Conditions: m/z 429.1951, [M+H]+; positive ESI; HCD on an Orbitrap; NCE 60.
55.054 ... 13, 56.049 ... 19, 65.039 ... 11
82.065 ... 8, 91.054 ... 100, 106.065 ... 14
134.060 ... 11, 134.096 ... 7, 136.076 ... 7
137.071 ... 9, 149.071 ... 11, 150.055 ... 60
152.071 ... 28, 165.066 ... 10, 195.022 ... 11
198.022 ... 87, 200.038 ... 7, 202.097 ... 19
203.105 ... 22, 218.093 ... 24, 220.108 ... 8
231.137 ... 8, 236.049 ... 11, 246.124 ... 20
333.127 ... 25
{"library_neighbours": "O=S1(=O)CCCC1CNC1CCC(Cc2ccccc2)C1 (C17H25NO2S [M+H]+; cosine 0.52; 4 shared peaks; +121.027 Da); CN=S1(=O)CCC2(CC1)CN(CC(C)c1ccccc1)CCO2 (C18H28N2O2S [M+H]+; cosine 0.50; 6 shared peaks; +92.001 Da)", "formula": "C22H28N4O3S", "diagnostic_ions": "91.054 = benzyl/tropylium", "smiles": "CCN(Cc1ccccc1)S(=O)(=O)c1c(C)c(-c2nnc(C3CCC3)o2)n(C)c1C"}
